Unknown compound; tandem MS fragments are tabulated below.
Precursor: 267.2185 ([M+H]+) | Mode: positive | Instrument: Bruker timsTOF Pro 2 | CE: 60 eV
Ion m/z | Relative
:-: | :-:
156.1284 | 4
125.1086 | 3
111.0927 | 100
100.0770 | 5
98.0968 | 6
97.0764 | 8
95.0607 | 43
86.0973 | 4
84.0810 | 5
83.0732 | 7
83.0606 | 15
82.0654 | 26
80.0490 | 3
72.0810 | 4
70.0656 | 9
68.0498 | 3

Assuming [M+H]+, subtracting the adduct gives 267.2185 - 1.0073 = 266.2112 Da for the neutral.
There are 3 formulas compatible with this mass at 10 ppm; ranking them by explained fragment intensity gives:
C14H26N4O +2.1 ppm, 100%
C7H23FN10 +7.9 ppm, 14%
C11H27FN4O2 -2.2 ppm, 3%
Since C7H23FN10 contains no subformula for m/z 100.0770, and C14H26N4O yields C5H10NO+, the latter is preferred.
C14H26N4O (+2.1 ppm, RDBE 4) gives the best fit to the product ions.
Peak-by-peak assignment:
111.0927 C6H11N2+, loss of C8H16N2O
97.0764 C5H9N2+, loss of C9H18N2O
95.0607 C5H7N2+, loss of C9H20N2O
83.0732 C5H9N+, loss of C9H18N3O
83.0606 C4H7N2+, loss of C10H20N2O
82.0654 C5H8N+, loss of C9H19N3O
70.0656 C4H8N+, loss of C10H19N3O
Portions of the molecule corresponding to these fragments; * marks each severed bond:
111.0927 *N1CCN(*)C(CC)C1
97.0764 *Cc1nccn1C
95.0607 *Cc1nccn1C
83.0606 *c1nccn1C
Correct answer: CCC1CN(Cc2nccn2C)CCN1CC(C)O with formula C14H26N4O
